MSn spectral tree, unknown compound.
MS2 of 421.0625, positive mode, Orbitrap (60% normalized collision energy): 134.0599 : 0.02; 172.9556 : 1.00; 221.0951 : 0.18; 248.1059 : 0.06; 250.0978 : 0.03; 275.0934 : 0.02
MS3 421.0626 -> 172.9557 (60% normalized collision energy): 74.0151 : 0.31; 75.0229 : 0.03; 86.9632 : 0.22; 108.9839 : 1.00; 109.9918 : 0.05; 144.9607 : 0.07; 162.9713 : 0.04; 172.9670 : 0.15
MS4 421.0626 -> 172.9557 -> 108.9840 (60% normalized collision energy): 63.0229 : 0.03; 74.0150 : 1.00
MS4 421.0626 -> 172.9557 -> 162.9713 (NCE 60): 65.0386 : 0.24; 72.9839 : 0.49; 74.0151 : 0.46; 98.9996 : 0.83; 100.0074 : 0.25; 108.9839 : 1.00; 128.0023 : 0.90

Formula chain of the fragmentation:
C22H15Cl2N4O+ -(C15H12N4)-> C7H3Cl2O+ -(CHClO)-> C6H2Cl+
Adduct	[M+H]+
Formula	C22H14Cl2N4O
Smiles	c1c(-c2n[nH]c3ccc(NC(=O)c4c(Cl)cccc4Cl)cc23)ccc2[nH]ccc12
Name	MD2-TLR4-IN-1
